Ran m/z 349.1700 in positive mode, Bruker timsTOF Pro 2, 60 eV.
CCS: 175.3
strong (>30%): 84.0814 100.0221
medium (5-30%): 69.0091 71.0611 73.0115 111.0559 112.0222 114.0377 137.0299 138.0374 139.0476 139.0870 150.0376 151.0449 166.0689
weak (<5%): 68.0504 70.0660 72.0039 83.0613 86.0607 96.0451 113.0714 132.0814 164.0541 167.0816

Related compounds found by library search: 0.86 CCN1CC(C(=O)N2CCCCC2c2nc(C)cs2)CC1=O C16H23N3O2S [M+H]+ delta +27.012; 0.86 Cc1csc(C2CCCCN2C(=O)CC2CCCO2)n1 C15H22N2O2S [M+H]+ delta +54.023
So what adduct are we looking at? [M+H]+
Which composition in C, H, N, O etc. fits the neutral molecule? C17H24N4O2S
Propose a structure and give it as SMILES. CCc1noc(CCCC(=O)N2CCCCC2c2nc(C)cs2)n1
Exam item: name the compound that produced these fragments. 4-(3-ethyl-1,2,4-oxadiazol-5-yl)-1-[2-(4-methyl-1,3-thiazol-2-yl)piperidin-1-yl]butan-1-one
